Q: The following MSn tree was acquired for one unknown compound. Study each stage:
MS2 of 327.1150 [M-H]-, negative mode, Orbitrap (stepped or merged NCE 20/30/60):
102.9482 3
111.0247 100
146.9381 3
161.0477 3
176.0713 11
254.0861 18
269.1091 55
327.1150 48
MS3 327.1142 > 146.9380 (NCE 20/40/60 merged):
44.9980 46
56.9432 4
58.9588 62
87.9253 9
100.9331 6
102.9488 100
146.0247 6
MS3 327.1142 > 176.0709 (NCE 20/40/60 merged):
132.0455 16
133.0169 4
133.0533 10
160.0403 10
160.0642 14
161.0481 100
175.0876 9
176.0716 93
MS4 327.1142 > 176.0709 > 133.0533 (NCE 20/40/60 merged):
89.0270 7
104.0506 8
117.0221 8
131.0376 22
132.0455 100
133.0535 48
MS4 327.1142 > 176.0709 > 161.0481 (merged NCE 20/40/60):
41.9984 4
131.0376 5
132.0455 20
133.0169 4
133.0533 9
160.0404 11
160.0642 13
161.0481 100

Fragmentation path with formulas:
C18H16FN2O3- -(C8H6FNO)-> C10H10NO2- -(C2H3O)-> C8H7NO-
C18H16FN2O3- -(C8H6FNO)-> C10H10NO2- -(CH3)-> C9H7NO2-
Formula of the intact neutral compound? C18H17FN2O3
What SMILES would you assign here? CN1C(=O)CCc2cc(NC(=O)COc3ccc(F)cc3)ccc21
